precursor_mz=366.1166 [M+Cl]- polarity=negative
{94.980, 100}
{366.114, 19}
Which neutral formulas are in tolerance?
C8H23ClFN9S (+0.7 ppm), C16H21N5OS (+1.6 ppm), C13H22FN5O2S (-1.9 ppm), C21H18FN3 (-3.9 ppm); 20 CHNOPSFCl formulas within 5 ppm
Q: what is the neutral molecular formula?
C16H21N5OS
Instrument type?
Orbitrap ID-X
Collision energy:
merged NCE 15/20/60
